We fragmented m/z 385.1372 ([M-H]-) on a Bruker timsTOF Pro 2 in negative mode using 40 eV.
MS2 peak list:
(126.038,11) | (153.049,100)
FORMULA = C16H26N4O3S2
SMILES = CCCS(=O)(=O)N1CCC(NC(=O)Nc2nc3c(s2)CCCC3)CC1
